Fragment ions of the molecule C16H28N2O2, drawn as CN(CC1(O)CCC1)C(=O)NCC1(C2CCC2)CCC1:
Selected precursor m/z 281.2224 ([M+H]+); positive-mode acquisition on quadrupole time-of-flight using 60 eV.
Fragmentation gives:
67.0551,15 68.0502,17 70.0658,100 79.0549,40 81.0706,29 82.0658,19 83.0734,17 98.0969,82
CCS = 172.3
